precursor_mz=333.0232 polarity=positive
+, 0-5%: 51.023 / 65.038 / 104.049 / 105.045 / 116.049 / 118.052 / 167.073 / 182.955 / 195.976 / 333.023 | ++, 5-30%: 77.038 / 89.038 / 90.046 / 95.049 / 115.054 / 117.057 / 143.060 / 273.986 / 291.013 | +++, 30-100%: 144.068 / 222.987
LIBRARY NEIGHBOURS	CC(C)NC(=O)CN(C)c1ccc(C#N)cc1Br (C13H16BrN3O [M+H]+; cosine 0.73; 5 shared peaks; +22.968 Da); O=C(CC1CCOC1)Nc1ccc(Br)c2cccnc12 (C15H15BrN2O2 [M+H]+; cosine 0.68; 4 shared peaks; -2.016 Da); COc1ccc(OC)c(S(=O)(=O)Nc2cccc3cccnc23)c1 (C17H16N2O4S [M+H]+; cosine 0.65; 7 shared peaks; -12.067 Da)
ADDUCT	[M+H]+
NEUTRAL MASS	332.0160
FORMULA	C15H13BrN2O2
PRECURSOR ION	C15H14BrN2O2+
DIAGNOSTIC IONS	77.038 = phenyl
SMILES	CC(=O)N1N=C(c2ccc(Br)cc2)CC1c1ccco1
INSTRUMENT	Orbitrap ID-X, MSn scans merged into one pseudo-MS2
COLLISION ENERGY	stepped or merged NCE 20/30/40/60
